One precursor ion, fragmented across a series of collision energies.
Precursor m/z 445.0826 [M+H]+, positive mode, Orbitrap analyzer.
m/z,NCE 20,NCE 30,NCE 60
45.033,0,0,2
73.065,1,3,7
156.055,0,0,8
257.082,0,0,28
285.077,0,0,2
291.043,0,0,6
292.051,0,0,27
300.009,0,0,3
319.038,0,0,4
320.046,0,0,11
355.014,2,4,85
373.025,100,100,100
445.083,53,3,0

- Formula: C21H18Cl2N4O3
- Canonical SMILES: n1c2ccccc2nc2c(C(=O)OC(C)COC)c(N)n(-c3cc(Cl)cc(Cl)c3)c12
